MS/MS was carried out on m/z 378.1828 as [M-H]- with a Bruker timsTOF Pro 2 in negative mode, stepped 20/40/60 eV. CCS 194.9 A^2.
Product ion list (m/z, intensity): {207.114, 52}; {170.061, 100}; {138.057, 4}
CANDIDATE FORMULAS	C22H25N3O3 (+1.3 ppm), C12H23F2N9O3 (+2.3 ppm), C14H30ClN7OS (-5.4 ppm), C20H24F3N3O (+7.7 ppm), C14H26FN5O6 (+8.9 ppm); 58 CHNOPSFCl formulas within 10 ppm
FORMULA	C22H25N3O3
SMILES	O=C(NCCC(=O)N1CCCC1C(=O)NC1CC1)c1ccc2ccccc2c1
